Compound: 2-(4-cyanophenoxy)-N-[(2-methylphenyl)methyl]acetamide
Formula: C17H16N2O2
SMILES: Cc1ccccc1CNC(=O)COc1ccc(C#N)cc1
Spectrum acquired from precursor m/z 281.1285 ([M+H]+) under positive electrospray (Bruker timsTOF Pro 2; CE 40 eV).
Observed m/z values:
dominant [30-100%]: m/z 105.0709 [C8H9+]
intermediate [5-30%]: m/z 103.0549 [C8H7+],79.0555 [C6H7+],77.0395 [C6H5+]
minor [0-5%]: m/z 132.0448 [C8H6NO+],104.0507 [C7H6N+],102.0347 [C7H4N+]
CCS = 174.0
